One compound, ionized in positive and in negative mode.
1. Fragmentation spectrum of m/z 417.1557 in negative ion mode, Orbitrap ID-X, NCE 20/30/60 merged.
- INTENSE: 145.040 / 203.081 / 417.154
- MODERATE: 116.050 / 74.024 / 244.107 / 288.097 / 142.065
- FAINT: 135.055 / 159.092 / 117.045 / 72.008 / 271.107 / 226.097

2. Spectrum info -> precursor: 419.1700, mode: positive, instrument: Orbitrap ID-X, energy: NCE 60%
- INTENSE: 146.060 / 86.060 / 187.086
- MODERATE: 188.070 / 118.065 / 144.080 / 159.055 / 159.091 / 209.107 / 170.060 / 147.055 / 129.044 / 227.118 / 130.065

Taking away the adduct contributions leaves 418.1630 from 417.1557 as [M-H]-, 418.1627 from 419.1700 as [M+H]+.
{"formula": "C23H22N4O4", "fragments": "from the [M-H]- precursor, 244.107 C13H14N3O2-, 203.081 C11H11N2O2-, 145.040 C8H5N2O-, 116.050 C8H6N-, 74.024 C2H4NO2-", "class": "Carboxylic acids and derivatives", "smiles": "O=C(CCCn1cnc2ccccc2c1=O)NC(Cc1c[nH]c2ccccc12)C(=O)O"}
